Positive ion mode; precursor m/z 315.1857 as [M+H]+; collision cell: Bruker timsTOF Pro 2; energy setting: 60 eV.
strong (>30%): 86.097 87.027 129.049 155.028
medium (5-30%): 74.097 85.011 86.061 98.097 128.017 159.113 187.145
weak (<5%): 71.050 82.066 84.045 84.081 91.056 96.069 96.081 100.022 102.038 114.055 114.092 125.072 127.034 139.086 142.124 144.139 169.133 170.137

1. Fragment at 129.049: C5H9N2S+
2. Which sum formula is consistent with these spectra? C14H26N4O2S
3. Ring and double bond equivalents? 4
4. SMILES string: O=C(Nc1nc(C)c(C)s1)NC(CO)CCN(CC)CC
5. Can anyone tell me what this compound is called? 3-[4-(diethylamino)-1-hydroxybutan-2-yl]-1-(4,5-dimethyl-1,3-thiazol-2-yl)urea
